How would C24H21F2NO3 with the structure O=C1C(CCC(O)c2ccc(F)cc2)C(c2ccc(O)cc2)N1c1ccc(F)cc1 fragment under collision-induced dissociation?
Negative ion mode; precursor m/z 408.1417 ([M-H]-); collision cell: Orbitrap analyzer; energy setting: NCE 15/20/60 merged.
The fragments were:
Major (above 30% of base peak) at m/z 271.1129.
Moderate (5-30%) at m/z 119.0495 [C8H7O-] 132.0573 [C9H8O-] 408.1407 [C24H20F2NO3-].
Minor (below 5%) at m/z 93.0340 [C6H5O-] 95.0296 [C6H4F-] 131.0495 [C9H7O-] 175.0755 [C11H11O2-].
